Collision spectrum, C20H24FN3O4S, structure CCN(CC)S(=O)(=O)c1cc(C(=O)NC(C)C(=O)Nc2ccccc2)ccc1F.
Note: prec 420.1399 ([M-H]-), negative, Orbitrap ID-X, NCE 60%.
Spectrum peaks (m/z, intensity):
(41.9981,26)
(63.9620,13)
(64.9698,26)
(92.0501,100)
(110.0169,10)
(136.0432,23)
(138.0360,8)
(147.0486,9)
(148.0201,11)
(157.9838,5)
(163.0443,5)
(191.0382,16)
